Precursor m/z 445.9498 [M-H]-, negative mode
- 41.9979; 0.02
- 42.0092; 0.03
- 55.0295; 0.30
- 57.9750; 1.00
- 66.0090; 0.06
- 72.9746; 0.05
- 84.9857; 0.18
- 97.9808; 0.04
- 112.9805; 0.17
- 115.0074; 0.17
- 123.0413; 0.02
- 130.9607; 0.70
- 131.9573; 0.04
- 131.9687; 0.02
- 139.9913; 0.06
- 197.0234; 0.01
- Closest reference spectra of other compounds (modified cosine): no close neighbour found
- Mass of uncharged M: 446.9564
- Based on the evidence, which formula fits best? C13H11Cl2N7OS3
- Predicted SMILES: c1(Cl)ccc(CSc2nnc(NC(=O)CSc3nnnn3C)s2)cc1Cl
- Putative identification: N-{5-[(3,4-dichlorobenzyl)sulfanyl]-1,3,4-thiadiazol-2-yl}-2-[(1-methyl-1H-tetrazol-5-yl)sulfanyl]acetamide
- MS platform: Orbitrap ID-X
- Energy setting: 60% (normalized)
